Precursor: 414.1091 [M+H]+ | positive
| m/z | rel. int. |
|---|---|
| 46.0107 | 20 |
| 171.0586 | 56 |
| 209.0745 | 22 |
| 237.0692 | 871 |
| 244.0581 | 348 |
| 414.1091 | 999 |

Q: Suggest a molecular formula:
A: C18H18F3N3O3S
Q: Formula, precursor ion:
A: C18H19F3N3O3S+
Q: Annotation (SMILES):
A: CC(C)c1cc(=O)n2c(n1)SCC2CC(=O)Nc1ccc(OC(F)(F)F)cc1
Q: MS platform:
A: Orbitrap ID-X
Q: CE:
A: NCE 20
